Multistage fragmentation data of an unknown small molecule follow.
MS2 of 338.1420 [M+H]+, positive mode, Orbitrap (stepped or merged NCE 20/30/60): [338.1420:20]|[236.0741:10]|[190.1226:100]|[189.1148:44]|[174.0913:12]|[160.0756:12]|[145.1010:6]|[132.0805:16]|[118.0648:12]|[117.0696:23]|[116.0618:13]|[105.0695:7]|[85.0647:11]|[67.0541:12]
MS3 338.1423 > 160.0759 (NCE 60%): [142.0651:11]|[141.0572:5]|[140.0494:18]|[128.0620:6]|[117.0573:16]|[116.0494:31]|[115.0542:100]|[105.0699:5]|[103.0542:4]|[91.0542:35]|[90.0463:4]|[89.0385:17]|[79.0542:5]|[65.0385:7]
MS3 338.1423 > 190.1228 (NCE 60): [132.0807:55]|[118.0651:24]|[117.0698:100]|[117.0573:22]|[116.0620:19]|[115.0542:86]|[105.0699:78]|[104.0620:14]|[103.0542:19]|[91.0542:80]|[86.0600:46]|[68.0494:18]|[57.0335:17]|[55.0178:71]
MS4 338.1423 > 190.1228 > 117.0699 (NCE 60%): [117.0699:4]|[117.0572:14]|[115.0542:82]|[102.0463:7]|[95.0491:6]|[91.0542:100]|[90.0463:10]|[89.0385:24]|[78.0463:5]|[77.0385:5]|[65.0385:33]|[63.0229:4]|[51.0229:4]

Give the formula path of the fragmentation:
C17H24NO4S+ -(C7H14O3S)-> C10H10NO+
C17H24NO4S+ -(C5H8O3S)-> C12H16NO+ -(C3H7NO)-> C9H9+
formula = C17H23NO4S
smiles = CC(C(=O)N1CCc2ccccc2C1)S(=O)(=O)C1CCOCC1
